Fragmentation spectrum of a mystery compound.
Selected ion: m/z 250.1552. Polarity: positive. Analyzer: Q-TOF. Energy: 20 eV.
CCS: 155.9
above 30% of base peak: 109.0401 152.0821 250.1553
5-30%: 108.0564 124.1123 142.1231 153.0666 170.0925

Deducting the [M+H]+ adduct from the precursor gives 250.1552 - 1.0073 = 249.1479 Da.
10 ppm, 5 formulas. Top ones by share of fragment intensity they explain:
C13H19N3O2 +0.8 ppm, 100%
C10H20FN3O3 -3.8 ppm, 11%
C8H20ClN7 +4.2 ppm, 90%
C11H24NO3P -5.8 ppm, 11%
Fragment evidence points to C13H19N3O2; deviation +0.8 ppm, 6 rings plus double bonds.
Product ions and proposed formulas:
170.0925 C7H12N3O2+, loss of C6H8
153.0666 C7H9N2O2+, loss of C6H11N
152.0821 C7H10N3O+, loss of C6H10O
142.1231 C8H16NO+, loss of C5H4N2O
124.1123 C8H14N+, loss of C5H6N2O2
109.0401 C5H5N2O+, loss of C8H15NO
108.0564 C5H6N3+, loss of C8H14O2
Substructure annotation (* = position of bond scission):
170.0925 *OCCN(*)C(=O)c1cc(C)n[nH]1
152.0821 *CCN(*)C(=O)c1cc(C)n[nH]1
142.1231 *N1CCOC2CCCCC21
109.0401 *C(=O)c1cc(C)n[nH]1
We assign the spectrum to 4-(3-methyl-1H-pyrazole-5-carbonyl)-octahydro-2H-1,4-benzoxazine, formula C13H19N3O2, SMILES Cc1cc(C(=O)N2CCOC3CCCCC32)[nH]n1.
